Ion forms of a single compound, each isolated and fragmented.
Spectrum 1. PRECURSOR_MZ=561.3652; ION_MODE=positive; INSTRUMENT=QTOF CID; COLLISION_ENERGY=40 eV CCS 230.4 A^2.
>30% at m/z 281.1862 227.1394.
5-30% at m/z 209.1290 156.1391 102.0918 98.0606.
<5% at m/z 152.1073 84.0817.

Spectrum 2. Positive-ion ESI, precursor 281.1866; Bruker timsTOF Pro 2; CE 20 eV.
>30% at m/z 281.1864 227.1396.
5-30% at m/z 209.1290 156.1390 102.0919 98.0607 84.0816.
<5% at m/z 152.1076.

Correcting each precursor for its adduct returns 280.1790 from 561.3652 as [2M+H]+; 280.1793 from 281.1866 as [M+H]+.
What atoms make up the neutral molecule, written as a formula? C15H24N2O3. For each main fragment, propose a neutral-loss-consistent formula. from the [M+H]+ precursor, 227.1396 C11H19N2O3+; 209.1290 C11H17N2O2+; 156.1390 C9H18NO+; 102.0919 C5H12NO+; 98.0607 C5H8NO+. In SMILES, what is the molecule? O=C1CCCC(C(=O)N2CCC(OCC3CC3)CC2)N1.
